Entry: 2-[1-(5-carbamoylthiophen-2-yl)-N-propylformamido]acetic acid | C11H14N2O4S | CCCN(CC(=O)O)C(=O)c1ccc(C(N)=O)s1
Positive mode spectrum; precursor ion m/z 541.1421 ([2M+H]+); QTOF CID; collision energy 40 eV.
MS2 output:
strong (>30%): 153.997 [C6H4NO2S+]
medium (5-30%): 72.081 [C4H10N+] 110.991 [C5H3OS+]
